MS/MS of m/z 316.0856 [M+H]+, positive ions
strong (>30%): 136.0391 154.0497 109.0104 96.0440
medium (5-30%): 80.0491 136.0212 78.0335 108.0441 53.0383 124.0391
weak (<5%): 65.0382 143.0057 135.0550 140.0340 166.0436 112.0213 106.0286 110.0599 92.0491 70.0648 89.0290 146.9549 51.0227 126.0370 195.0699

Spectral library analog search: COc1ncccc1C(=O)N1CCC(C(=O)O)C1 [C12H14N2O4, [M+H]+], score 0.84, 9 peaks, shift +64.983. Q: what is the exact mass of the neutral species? 315.0790. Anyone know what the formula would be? C14H13N5O2S. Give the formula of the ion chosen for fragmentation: C14H14N5O2S+. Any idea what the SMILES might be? COc1ncccc1C(=O)NCc1cn(-c2ccsc2)nn1. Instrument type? Orbitrap ID-X. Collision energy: NCE 60%.
